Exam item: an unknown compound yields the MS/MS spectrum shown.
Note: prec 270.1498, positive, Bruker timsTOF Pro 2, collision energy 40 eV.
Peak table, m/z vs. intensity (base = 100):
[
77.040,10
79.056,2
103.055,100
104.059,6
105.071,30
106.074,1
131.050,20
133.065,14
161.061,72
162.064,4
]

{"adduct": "[M+H-NH3]+", "neutral_mass": "286.1681", "precursor_ion": "C17H20NO2+", "fragments": "161.061 C10H9O2+, 133.065 C9H9O+, 131.050 C9H7O+, 105.071 C8H9+, 103.055 C8H7+", "diagnostic_ions": "77.040 = phenyl", "formula": "C17H22N2O2", "rdbe": "8", "groups": "amide; primary amine; benzene ring", "smiles": "NC1CC(NC(=O)c2cccc3c2CCOC3)C12CCC2"}
